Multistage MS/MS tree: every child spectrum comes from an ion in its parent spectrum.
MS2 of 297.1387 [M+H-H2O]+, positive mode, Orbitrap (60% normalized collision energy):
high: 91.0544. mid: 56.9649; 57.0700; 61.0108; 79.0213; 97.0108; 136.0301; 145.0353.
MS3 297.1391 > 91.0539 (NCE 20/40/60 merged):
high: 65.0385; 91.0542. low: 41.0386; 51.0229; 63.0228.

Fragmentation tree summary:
C21H17N2+ -(C14H10N2)-> C7H7+
FORMULA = C21H18N2O
SMILES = OC(c1ccccc1)c1nc2ccccc2n1Cc1ccccc1
